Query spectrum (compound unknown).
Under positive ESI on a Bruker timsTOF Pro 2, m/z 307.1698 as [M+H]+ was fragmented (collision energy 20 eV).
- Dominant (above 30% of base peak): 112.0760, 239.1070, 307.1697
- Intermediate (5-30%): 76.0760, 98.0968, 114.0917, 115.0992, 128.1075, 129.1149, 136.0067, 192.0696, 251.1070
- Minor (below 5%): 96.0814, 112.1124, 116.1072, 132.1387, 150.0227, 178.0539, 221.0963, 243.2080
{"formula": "C13H26N2O4S", "smiles": "CC1CN(S(=O)(=O)N2CCOC(C(C)C)C2)CC(C)O1"}
